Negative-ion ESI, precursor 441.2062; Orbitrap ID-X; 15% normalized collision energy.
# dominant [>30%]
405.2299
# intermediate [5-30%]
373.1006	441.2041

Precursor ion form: [M+Cl]-
Elemental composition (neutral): C24H30N4O2
Interpreted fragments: 405.2299 C24H29N4O2-
Write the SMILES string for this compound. CCCCN(CCCNc1nc(C(=O)OCC)nc2ccccc12)c1ccccc1
Give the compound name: ethyl 4-({3-[butyl(phenyl)amino]propyl}amino)quinazoline-2-carboxylate
